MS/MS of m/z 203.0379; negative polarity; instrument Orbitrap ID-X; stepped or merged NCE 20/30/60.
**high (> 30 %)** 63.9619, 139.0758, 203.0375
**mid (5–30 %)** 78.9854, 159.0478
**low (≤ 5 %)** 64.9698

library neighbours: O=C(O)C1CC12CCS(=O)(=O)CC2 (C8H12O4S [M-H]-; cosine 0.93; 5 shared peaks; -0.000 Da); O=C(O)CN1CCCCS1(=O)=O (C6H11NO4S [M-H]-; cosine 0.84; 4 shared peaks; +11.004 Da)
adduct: [M-H]-
neutral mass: 204.0456
formula: C8H12O4S
fragments: 159.0478 C7H11O2S-, 139.0758 C8H11O2-, 78.9854 CH3O2S-, 64.9698 HO2S-, 63.9619 O2S-
neutral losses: CO2 (carbon dioxide) to 159.0478, O2S (sulfur dioxide) to 139.0758
smiles: O=C(O)C12CCC(C1)S(=O)(=O)CC2
